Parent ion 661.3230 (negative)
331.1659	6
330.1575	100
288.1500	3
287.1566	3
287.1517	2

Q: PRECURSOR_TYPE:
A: [2M-H]-
Q: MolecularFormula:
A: C16H21N5O3
Q: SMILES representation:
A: CCc1nccn1C1CCCN(C(=O)Cn2ccc(=O)[nH]c2=O)C1
Q: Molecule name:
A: 1-{2-[3-(2-ethyl-1H-imidazol-1-yl)piperidin-1-yl]-2-oxoethyl}-1,2,3,4-tetrahydropyrimidine-2,4-dione
Q: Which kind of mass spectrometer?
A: Bruker timsTOF Pro 2
Q: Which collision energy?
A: 20 eV
Q: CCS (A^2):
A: 251.5
